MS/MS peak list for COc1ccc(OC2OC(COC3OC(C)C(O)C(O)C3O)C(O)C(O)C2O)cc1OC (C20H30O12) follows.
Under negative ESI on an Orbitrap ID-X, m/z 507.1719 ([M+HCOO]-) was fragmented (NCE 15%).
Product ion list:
m/z (Th):
44.9980; 59.0137; 71.0138; 89.0243; 101.0244; 103.0401; 119.0350; 125.0244; 145.0506; 163.0612; 247.0819; 289.0916; 307.1020; 461.1649; 507.1703
RA:
3; 7; 3; 8; 8; 11; 5; 13; 4; 35; 2; 3; 100; 10; 6
annotation:
CHO2-; C2H3O2-; C3H3O2-; C3H5O3-; C4H5O3-; C4H7O3-; C4H7O4-; C6H5O3-; C6H9O4-; C6H11O5-; C10H15O7-; C12H17O8-; C12H19O9-; C20H29O12-; -
